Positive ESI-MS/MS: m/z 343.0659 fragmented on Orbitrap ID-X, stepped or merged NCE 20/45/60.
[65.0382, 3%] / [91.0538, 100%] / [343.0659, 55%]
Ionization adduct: [M+H]+. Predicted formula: C18H15ClN2OS. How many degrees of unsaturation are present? 12. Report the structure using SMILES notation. Cc1ccc(-n2ncc(SCc3ccccc3)c(Cl)c2=O)cc1.
